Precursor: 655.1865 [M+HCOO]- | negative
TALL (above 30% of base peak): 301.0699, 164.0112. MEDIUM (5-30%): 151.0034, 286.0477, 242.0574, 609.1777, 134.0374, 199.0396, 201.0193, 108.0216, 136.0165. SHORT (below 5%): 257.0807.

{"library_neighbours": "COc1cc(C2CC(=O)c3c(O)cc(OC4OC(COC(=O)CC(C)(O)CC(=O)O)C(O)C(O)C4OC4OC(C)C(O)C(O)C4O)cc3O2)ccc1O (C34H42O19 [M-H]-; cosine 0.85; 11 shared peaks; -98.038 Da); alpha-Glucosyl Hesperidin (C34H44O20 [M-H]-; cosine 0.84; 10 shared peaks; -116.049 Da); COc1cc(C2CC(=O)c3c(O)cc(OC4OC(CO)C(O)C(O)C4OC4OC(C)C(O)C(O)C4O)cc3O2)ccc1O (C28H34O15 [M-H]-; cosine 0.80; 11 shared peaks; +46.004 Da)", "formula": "C28H34O15", "rdbe": "12", "class": "Flavonoids / Flavonoid glycosides", "np_class": "Shikimates and Phenylpropanoids; Flavonoids", "smiles": "C1(OCC2OC(Oc3cc(O)c4c(c3)OC(c3ccc(OC)c(O)c3)CC4=O)C(O)C(O)C2O)OC(C)C(O)C(O)C1O", "name": "hesperidin", "reported_from": "Citrus reticulata, Citrus deliciosa, Citrus unshiu, among others", "instrument": "Orbitrap ID-X, MSn scans merged into one pseudo-MS2", "collision_energy": "merged NCE 15/20/40/60"}
